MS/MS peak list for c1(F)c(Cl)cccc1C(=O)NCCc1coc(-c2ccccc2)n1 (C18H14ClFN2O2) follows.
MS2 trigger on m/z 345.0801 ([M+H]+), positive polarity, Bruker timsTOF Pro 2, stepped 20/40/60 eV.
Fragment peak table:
69.034 97
77.039 29 C6H5+
104.050 326
105.034 27 C7H5O+
117.070 47
128.991 118 C6H3ClF+
144.081 88 C10H10N+
156.986 242 C7H3ClFO+
172.076 999
345.080 349 C18H15ClFN2O2+
Ion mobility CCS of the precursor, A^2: 177.1
